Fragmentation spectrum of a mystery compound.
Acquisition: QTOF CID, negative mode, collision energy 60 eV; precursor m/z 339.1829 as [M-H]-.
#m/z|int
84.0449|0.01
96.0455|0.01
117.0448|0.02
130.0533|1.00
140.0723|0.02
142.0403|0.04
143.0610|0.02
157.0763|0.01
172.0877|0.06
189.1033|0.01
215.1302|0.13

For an [M-H]- ion, the uncharged species has mass 339.1829 + 1.0073 = 340.1902 Da.
Elemental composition C19H24N4O2 (+0.7 ppm, RDBE 10), picked from 37 formulas within 10 ppm.
What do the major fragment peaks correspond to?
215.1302 C12H15N4-, loss of C7H8O2
172.0877 C10H10N3-, loss of C9H13NO2
142.0403 C8H4N3-, loss of C11H19NO2
130.0533 C8H6N2-, loss of C11H17N2O2
This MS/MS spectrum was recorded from O=C(C1CC2CCC1O2)N1CCN(Cc2nc3ccccc3[nH]2)CC1, which has the formula C19H24N4O2.
Because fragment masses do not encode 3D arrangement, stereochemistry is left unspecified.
